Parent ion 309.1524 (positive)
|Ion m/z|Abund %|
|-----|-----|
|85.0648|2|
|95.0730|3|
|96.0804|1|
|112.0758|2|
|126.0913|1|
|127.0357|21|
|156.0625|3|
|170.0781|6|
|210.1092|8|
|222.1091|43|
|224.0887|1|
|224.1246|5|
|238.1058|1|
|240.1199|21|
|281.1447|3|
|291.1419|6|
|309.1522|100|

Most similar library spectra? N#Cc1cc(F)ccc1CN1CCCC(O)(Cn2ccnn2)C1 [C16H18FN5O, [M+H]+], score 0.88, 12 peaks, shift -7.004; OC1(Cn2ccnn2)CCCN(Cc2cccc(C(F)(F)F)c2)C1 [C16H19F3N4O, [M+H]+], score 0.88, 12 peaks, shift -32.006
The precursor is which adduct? [M+H]+
Candidate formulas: C15H18F2N4O (+0.8 ppm), C10H16N10O2 (-2.1 ppm), C13H24O8 (-6.5 ppm), C9H21ClN8O2 (-8.0 ppm), C13H26ClN2O2P (+10.0 ppm); 29 CHNOPSFCl formulas within 10 ppm
Neutral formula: C15H18F2N4O
Annotated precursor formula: C15H19F2N4O+
Top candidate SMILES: OC1(Cn2ccnn2)CCCN(Cc2cccc(F)c2F)C1
State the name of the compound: 1-[(2,3-difluorophenyl)methyl]-3-[(1H-1,2,3-triazol-1-yl)methyl]piperidin-3-ol
Instrument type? Bruker timsTOF Pro 2
Which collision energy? 20 eV
CCS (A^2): 162.6
